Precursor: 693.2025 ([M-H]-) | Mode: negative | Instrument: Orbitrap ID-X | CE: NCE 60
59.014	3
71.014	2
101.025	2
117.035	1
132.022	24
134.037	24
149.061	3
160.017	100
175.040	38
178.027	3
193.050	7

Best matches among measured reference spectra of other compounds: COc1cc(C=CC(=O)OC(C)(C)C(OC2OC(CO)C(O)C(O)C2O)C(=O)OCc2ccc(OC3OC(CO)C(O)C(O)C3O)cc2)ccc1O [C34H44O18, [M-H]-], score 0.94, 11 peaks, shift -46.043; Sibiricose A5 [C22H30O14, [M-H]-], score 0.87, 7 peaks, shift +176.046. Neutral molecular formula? C32H38O17. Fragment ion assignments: 193.050 C10H9O4-; 178.027 C9H6O4-; 175.040 C10H7O3-; 160.017 C9H4O3-; 149.061 C9H9O2-; 134.037 C8H6O2-; 132.022 C8H4O2-. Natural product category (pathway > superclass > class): Shikimates and Phenylpropanoids > Phenylpropanoids (C6-C3) > Cinnamic acids and derivatives. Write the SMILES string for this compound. COc1cc(C=CC(=O)OCC2OC(CO)(OC3OC(CO)C(O)C(O)C3O)C(OC(=O)C=Cc3ccc(O)c(OC)c3)C2O)ccc1O. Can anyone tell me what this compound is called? helonioside A. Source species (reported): Smilax china, Smilax bracteata and 1 more.
